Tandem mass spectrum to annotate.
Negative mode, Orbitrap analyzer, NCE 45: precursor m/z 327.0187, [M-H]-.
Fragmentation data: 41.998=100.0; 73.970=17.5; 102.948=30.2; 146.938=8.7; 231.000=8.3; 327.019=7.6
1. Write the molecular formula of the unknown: C11H12ClF3N2O2S
2. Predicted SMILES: O=C(c1s[nH]c(=O)c1Cl)N(CCC(F)(F)F)CC1CC1
